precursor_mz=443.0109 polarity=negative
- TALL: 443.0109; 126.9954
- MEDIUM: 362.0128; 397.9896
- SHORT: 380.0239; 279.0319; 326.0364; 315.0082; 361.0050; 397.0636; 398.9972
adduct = [M-H]-
formula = C22H15Cl3N2O2
fragments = 397.9896 C21H11Cl3NO-; 380.0239 C21H12Cl2NO2-; 362.0128 C21H10Cl2NO-; 126.9954 C6H4ClO-
name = ZT-1a
smiles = Cc1cc(C(C#N)c2ccc(Cl)cc2)c(Cl)cc1NC(=O)c1cc(Cl)ccc1O
instrument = Orbitrap ID-X, MSn scans merged into one pseudo-MS2
collision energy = NCE 20/40/45/60 merged
